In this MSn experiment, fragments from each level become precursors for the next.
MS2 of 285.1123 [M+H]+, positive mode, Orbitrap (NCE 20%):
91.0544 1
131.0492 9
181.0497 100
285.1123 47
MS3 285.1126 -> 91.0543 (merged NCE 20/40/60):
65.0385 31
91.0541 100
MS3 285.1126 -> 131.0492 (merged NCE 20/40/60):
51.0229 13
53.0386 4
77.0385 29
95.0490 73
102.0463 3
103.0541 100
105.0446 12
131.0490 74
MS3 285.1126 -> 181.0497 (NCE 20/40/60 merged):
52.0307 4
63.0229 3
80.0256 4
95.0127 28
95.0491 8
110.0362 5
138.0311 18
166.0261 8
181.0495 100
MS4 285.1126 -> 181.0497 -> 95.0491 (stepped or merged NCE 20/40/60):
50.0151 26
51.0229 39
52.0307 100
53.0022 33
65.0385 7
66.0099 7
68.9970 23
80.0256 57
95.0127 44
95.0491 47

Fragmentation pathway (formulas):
C17H17O4+ -(C10H10O4)-> C7H7+
C17H17O4+ -(C8H10O3)-> C9H7O+
C17H17O4+ -(C8H8)-> C9H9O4+ -(C3H2O3)-> C6H7O+
Based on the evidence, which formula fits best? C17H16O4. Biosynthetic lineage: Shikimates and Phenylpropanoids; Flavonoids; Chalcones. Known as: Flavokawain b. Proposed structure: COc1cc(O)c(C(=O)C=Cc2ccccc2)c(OC)c1.
